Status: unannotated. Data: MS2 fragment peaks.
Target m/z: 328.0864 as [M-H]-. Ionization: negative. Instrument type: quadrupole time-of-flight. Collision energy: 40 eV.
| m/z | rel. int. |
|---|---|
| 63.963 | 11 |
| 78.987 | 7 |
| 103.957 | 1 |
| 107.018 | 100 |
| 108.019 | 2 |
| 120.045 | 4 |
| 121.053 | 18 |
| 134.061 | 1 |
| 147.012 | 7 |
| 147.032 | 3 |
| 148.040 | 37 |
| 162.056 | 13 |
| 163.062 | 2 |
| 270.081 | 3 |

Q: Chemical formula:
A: C14H19NO6S
Q: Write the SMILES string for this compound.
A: Cc1cc(OCC(=O)O)ccc1NC(=O)CS(=O)(=O)C(C)C
Q: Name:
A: 2-{3-methyl-4-[2-(propane-2-sulfonyl)acetamido]phenoxy}acetic acid
